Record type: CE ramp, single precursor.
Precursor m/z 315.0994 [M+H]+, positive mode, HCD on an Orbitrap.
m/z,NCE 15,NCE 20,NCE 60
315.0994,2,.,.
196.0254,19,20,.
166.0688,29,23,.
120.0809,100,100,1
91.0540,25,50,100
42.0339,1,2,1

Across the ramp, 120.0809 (C8H10N+) is the base peak at the low end and 91.0540 (C7H7+) at the high end.
1. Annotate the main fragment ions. 196.0254 C9H10NS2+; 166.0688 C9H12NS+; 120.0809 C8H10N+; 91.0540 C7H7+
2. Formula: C17H18N2S2
3. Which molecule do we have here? Sulbentine
4. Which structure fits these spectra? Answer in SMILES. S=C1SCN(Cc2ccccc2)CN1Cc1ccccc1
